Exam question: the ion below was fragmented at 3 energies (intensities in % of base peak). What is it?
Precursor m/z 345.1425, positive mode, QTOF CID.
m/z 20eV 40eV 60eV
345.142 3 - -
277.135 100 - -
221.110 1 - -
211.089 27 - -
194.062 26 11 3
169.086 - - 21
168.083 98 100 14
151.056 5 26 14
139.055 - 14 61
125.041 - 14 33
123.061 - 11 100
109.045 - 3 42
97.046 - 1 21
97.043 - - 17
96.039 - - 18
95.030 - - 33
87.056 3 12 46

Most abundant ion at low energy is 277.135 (C15H18FN2O2+); at high energy it is 123.061 (C5H9F2O+).
adduct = [M+H]+
fragments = 277.135 C15H18FN2O2+, 211.089 C7H13F2N2O3+, 194.062 C7H10F2NO3+, 139.055 C8H8FO+, 123.061 C5H9F2O+, 109.045 C7H6F+, 97.046 C3H7F2O+, 96.039 C3H6F2O+
formula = C16H19F3N2O3
smiles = C1CC(OC(F)F)CC1NC(=O)N1CCOc2cc(F)ccc2C1
